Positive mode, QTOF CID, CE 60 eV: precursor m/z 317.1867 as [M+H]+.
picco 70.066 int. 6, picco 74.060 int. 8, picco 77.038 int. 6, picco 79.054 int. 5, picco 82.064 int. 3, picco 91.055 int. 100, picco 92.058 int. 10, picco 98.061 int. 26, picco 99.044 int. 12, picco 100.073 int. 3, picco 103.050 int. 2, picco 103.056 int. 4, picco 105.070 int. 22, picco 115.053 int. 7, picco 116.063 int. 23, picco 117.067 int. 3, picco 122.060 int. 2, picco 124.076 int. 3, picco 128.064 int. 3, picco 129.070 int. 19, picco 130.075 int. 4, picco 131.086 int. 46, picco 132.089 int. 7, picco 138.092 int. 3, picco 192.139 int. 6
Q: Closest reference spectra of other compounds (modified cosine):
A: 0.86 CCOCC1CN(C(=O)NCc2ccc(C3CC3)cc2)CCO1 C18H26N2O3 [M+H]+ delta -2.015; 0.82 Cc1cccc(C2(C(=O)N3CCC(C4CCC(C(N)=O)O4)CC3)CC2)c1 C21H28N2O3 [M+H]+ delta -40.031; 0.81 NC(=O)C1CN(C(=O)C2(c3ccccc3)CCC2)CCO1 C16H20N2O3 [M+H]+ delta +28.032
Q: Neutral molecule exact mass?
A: 316.1787
Q: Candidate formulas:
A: C18H24N2O3 (+2.3 ppm), C14H28F3O2P (+4.8 ppm), C13H25ClN6O (+5.0 ppm), C18H27ClF2 (+7.9 ppm); 24 CHNOPSFCl formulas within 10 ppm
Q: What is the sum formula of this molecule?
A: C18H24N2O3
Q: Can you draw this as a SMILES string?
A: C(CC1CN(C(=O)C2CC(=O)N(C)C2)CCO1)c1ccccc1
